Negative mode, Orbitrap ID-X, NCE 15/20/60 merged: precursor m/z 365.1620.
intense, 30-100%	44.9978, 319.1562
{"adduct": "[M+HCOO]-", "neutral_mass": "320.1637", "formula": "C19H20N4O", "precursor_ion": "C20H21N4O3-", "fragments": "319.1562 C19H19N4O-", "neutral_losses": "CH2O2 (formic acid from the adduct) to 319.1562", "smiles": "O=C(Cn1ccc2ccccc21)NC1CCN(c2ccccn2)C1"}
